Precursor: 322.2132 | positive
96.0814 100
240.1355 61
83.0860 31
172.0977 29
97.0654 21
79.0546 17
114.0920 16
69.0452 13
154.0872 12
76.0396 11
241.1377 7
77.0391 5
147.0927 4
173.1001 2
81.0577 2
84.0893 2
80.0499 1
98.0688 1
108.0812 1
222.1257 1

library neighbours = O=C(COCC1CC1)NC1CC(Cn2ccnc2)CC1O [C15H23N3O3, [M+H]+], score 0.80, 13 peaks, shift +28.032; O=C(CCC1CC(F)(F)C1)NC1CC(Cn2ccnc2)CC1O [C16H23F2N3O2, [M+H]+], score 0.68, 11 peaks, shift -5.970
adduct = [M+H]+
neutral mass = 321.2052
candidate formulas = C10H27N9OS (0.0 ppm), C17H27N3O3 (+2.1 ppm), C15H32NO4P (-3.0 ppm), C12H28ClN7O (+4.8 ppm); 15 CHNOPSFCl formulas within 10 ppm
formula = C17H27N3O3
fragments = 240.1355 C11H18N3O3+, 96.0814 C6H10N+, 83.0860 C6H11+
groups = amide, alcohol, imidazole
smiles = O=C(COC1(C)CCCC1)NC1CC(Cn2ccnc2)CC1O
instrument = Bruker timsTOF Pro 2
collision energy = 40 eV
ccs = 187.2
